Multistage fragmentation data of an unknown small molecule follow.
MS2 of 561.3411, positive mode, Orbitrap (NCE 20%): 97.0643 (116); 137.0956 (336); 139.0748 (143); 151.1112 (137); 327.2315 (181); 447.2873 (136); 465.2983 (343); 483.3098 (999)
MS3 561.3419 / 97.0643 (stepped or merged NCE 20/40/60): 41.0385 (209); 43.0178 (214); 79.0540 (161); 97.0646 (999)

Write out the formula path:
C32H49O8+, minus C26H40O7 gives C6H9O+
- Ionized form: [M+H]+
- What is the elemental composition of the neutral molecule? C32H48O8
- Identify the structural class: Steroids and steroid derivatives
- Proposed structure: CC(=O)OC(C)(C)C=CC(=O)C(C)(O)C1C(O)CC2(C)C3CC=C4C(CC(O)C(O)C4(C)C)C3(C)C(=O)CC12C
- Which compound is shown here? CUCURBITACIN Q1
